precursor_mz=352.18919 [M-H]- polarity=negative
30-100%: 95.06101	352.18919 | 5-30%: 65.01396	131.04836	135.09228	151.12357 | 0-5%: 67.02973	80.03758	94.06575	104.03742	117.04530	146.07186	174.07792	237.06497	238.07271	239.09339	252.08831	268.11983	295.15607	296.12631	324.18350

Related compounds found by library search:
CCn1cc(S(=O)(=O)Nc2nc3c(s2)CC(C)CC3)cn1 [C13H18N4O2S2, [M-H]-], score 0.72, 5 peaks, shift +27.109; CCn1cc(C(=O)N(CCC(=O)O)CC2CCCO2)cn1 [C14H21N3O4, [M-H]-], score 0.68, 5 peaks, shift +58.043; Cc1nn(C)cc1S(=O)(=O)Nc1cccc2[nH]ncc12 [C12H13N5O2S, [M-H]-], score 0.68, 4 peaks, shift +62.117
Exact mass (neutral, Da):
353.1964
Which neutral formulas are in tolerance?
C18H23N7O (+0.2 ppm), C14H28FN3O6 (+0.7 ppm), C16H33FNO2PS (+3.1 ppm), C17H27N3O5 (+4.0 ppm); 19 CHNOPSFCl formulas within 5 ppm
Chemical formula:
C18H23N7O
Fragmentation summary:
151.12357 C9H15N2-; 146.07186 C8H8N3-; 135.09228 C8H11N2-; 95.06101 C5H7N2-; 94.06575 C6H8N-
Report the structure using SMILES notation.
CCc1c(C(=O)Nc2cccc(-c3nnnn3C)c2)cnn1C(C)(C)C
Instrument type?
Orbitrap ID-X
Collision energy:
merged NCE 20/45/60
